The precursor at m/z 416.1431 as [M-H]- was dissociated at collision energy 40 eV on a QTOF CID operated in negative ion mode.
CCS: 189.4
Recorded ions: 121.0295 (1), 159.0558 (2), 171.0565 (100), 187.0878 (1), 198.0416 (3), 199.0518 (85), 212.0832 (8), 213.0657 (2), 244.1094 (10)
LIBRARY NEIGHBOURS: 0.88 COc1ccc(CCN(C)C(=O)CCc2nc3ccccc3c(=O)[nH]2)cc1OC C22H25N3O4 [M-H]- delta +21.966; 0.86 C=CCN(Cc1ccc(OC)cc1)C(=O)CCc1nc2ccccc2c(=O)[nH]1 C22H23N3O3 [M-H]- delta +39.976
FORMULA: C21H21F2N3O4
FRAGMENTS: 244.1094 C13H14N3O2-, 212.0832 C12H10N3O-, 199.0518 C11H7N2O2-, 171.0565 C10H7N2O-
SMILES: COc1cc(CN(C)C(=O)CCc2nc3ccccc3c(=O)[nH]2)ccc1OC(F)F
